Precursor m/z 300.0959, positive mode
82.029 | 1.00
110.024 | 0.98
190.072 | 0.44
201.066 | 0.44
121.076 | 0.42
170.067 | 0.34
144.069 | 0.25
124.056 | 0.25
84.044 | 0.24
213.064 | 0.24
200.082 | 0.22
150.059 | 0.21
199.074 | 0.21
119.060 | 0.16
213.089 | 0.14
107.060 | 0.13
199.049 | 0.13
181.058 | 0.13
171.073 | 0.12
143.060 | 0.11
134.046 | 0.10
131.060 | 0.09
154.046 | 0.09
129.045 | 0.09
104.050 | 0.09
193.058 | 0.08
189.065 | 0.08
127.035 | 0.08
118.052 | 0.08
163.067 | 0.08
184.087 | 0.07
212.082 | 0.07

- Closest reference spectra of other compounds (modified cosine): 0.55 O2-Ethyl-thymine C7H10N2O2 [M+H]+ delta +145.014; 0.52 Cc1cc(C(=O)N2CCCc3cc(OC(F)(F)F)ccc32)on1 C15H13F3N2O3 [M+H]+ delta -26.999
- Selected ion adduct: [M+H]+
- Which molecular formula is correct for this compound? C13H12F3N3O2
- Label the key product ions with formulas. 201.066 C11H9N2O2+, 200.082 C11H10N3O+, 190.072 C8H9F3N2+, 144.069 C9H8N2+, 121.076 C7H9N2+, 110.024 C5H4NO2+, 84.044 C4H6NO+, 82.029 C4H4NO+
- Please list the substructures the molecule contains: amide; aniline nitrogen; benzene ring; trifluoromethyl
- Connectivity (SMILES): Cc1cc(C(=O)Nc2ccccc2NCC(F)(F)F)on1
- Which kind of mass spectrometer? Bruker timsTOF Pro 2
- Which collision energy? 40 eV
- Collision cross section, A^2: 162.0
